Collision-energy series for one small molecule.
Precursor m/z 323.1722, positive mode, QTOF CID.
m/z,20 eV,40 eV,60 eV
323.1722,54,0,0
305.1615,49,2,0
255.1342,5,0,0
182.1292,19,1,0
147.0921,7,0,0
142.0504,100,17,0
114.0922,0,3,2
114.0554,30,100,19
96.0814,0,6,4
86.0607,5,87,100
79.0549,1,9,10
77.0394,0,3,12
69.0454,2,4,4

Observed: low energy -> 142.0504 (C6H8NO3+) base peak; high energy -> 86.0607 (C4H8NO+) base peak.
adduct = [M+H]+
fragments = 305.1615 C15H21N4O3+; 182.1292 C9H16N3O+; 142.0504 C6H8NO3+; 114.0554 C5H8NO2+; 86.0607 C4H8NO+; 77.0394 C6H5+
formula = C15H22N4O4
smiles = O=C(CN1CCOCC1=O)NC1CC(Cn2cccn2)CC1O
